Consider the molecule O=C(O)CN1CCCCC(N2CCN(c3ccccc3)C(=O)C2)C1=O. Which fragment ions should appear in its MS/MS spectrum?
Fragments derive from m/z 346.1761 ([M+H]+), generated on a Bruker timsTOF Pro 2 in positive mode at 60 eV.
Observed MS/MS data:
HIGH (over 30%): [120.081 142.087 96.081 118.065 132.081 126.092 117.058 98.097 106.065]
MID (5 to 30%): [130.066 77.039 114.055]
